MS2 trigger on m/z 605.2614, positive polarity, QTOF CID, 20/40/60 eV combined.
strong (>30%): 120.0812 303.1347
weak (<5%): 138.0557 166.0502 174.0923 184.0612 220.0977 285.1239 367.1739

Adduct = [2M+H]+
Formula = C16H18N2O4
Fragments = 303.1347 C16H19N2O4+; 184.0612 C8H10NO4+; 174.0923 C11H12NO+; 120.0812 C8H10N+
Groups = carboxylic acid; amide; lactam; benzene ring
Smiles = Cc1ccc(N2CC(C(=O)NC3(C(=O)O)CC3)CC2=O)cc1
